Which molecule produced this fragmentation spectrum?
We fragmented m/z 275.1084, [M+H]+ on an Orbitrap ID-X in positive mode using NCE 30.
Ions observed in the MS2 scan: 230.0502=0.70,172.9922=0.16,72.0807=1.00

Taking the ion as [M+H]+, the neutral mass is 275.1084 - 1.0073 = 274.1011 Da.
We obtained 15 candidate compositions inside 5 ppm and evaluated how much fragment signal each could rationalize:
C9H15FN6OS -0.3 ppm, 100%
C13H20Cl2N2 +2.8 ppm, 100%
C6H13F3N6O3 +3.7 ppm, 100%
C12H14N6S +3.9 ppm, 100%
On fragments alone C13H20Cl2N2 and C12H14N6S are a draw. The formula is C13H20Cl2N2 (+2.8 ppm, RDBE 4).
Main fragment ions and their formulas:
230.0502 C11H14Cl2N+, loss of dimethylamine or ethylamine (C2H7N)
172.9922 C8H7Cl2+, loss of C5H14N2
72.0807 C4H10N+, loss of C9H11Cl2N
Here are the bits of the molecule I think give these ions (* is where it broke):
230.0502 *CCN(C)CCc1ccc(Cl)c(Cl)c1
172.9922 *CCc1ccc(Cl)c(Cl)c1
72.0807 *CCN(C)C
Superclass/class: Benzene and substituted derivatives / Phenethylamines
Taken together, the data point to CN(C)CCN(C)CCc1ccc(Cl)c(Cl)c1 (C13H20Cl2N2).
